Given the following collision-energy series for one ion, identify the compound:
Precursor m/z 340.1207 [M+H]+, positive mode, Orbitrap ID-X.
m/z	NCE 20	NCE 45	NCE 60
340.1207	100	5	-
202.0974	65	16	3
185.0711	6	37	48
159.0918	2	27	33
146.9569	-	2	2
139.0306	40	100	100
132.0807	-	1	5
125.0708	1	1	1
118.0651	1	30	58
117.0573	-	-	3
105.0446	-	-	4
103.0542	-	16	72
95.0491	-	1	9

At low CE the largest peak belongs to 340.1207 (C19H19ClN3O+); by high CE, 139.0306 (C8H8Cl+) is largest.
formula: C19H18ClN3O
smiles: Cc1c(C(=O)NC(C)c2ccc(Cl)cc2)cnn1-c1ccccc1
